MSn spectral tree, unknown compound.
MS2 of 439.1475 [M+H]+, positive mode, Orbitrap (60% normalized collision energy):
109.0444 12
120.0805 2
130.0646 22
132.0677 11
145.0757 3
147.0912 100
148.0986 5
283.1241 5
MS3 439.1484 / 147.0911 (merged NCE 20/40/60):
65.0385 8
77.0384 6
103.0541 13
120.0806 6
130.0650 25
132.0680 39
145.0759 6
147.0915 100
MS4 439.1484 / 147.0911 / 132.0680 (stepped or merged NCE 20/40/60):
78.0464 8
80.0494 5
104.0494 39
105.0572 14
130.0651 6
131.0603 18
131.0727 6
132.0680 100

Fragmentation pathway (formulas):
C24H24FN2O3S+, minus C15H13FO3S gives C9H11N2+, minus CH3 gives C8H8N2+
- Top-ranked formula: C24H23FN2O3S
- Please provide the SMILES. Cc1ccc(S(=O)(=O)N2CCCc3cc(NC(=O)Cc4ccc(F)cc4)ccc32)cc1
